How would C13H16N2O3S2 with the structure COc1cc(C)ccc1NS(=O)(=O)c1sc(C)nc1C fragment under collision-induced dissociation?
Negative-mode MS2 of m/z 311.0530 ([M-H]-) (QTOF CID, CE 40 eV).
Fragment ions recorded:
<peak_list>
  <pt mz="69.9886" y="9"/>
  <pt mz="70.9953" y="20"/>
  <pt mz="98.0060" y="2" label="C4H4NS-"/>
  <pt mz="111.0146" y="35" label="C5H5NS-"/>
  <pt mz="112.0227" y="100" label="C5H6NS-"/>
  <pt mz="121.0537" y="14" label="C7H7NO-"/>
  <pt mz="174.9759" y="2" label="C5H5NO2S2-"/>
  <pt mz="175.9841" y="31" label="C5H6NO2S2-"/>
  <pt mz="197.0711" y="3"/>
  <pt mz="217.0447" y="8"/>
  <pt mz="232.0670" y="6"/>
  <pt mz="311.0532" y="3" label="C13H15N2O3S2-"/>
</peak_list>
CCS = 169.8
